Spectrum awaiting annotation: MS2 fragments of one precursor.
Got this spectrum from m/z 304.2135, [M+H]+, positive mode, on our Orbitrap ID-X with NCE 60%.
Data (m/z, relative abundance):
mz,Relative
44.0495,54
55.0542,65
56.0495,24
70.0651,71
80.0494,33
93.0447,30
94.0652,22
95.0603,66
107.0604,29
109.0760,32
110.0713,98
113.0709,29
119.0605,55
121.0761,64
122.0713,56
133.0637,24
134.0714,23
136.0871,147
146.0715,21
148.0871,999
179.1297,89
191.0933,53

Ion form [M+H]+; neutral M computed as 304.2135 - 1.0073 = 303.2062.
A 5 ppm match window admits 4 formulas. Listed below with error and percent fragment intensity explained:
C16H25N5O +1.0 ppm, 100%
C16H33NS2 +2.6 ppm, 10%
C13H26FN5O2 -2.7 ppm, 24%
C14H30N3O2P -4.4 ppm, 24%
Record: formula C16H25N5O; mass accuracy +1.0 ppm; RDBE 7; chosen by fragment support.
So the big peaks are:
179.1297 C9H15N4+, loss of C7H11NO
148.0871 C8H10N3+, loss of C8H16N2O
136.0871 C7H10N3+, loss of C9H16N2O
122.0713 C6H8N3+, loss of C10H18N2O
121.0761 C7H9N2+, loss of C9H17N3O
110.0713 C5H8N3+, loss of C11H18N2O
95.0603 C5H7N2+, loss of C11H19N3O
70.0651 C4H8N+, loss of C12H18N4O
55.0542 C4H7+, loss of C12H19N5O
Substructures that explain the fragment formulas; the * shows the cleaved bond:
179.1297 *N(C)C1CN(c2ccc(C)nn2)C1
148.0871 *C1CN(c2ccc(C)nn2)C1
136.0871 *CN(C*)c1ccc(C)nn1
110.0713 *N(*)c1ccc(C)nn1
Hence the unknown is Cc1ccc(N2CC(N(C)C(=O)NC3CCCCC3)C2)nn1, corresponding to C16H25N5O.
